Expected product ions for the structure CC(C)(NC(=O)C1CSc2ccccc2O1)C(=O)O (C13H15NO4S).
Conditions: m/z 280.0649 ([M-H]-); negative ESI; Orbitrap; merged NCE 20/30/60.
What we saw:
93.0341=4 C6H5O-,
97.0112=3 C5H5S-,
102.0556=71 C4H8NO2-,
123.9983=11 C6H4OS-,
125.0061=100 C6H5OS-,
151.0216=3 C8H7OS-,
154.0504=6 C7H8NO3-,
280.0641=44 C13H14NO4S-
